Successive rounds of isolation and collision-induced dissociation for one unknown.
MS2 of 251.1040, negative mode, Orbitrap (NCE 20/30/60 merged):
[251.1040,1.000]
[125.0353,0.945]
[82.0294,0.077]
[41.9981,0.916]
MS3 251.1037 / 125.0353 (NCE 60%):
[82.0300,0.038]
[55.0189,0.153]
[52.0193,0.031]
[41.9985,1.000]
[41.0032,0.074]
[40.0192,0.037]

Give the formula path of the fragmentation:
C12H15N2O4-, minus C7H10O2 gives C5H5N2O2-
{"adduct": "[M-H]-", "formula": "C12H16N2O4", "smiles": "Cc1ncoc1C(=O)NCC(CC1CC1)C(=O)O"}
